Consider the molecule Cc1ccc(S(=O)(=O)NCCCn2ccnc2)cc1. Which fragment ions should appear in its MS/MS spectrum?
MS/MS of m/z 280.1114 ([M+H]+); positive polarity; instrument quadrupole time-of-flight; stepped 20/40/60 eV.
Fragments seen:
- ABUNDANT, >30%: 91.0544 [C7H7+], 155.0169 [C7H7O2S+], 280.1121 [C13H18N3O2S+]
- LESS ABUNDANT, 5-30%: 69.0449 [C3H5N2+], 184.0433 [C8H10NO2S+], 212.0746 [C10H14NO2S+]
- LOW ABUNDANCE, <5%: 65.0387, 68.0369 [C3H4N2+]
